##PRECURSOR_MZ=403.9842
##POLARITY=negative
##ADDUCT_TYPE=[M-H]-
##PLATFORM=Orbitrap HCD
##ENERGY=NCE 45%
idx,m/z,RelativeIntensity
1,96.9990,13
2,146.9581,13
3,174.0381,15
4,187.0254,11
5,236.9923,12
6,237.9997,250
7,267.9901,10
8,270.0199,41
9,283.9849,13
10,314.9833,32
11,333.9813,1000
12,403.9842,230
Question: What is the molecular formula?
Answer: C13H9F6NO3S2
Question: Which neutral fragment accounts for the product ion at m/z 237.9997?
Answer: C3F6O
Question: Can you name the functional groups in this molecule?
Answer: alcohol, aniline nitrogen, sulfonamide, benzene ring, thiophene, trifluoromethyl
Question: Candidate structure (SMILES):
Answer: O=S(=O)(Nc1ccc(C(O)(C(F)(F)F)C(F)(F)F)cc1)c1cccs1
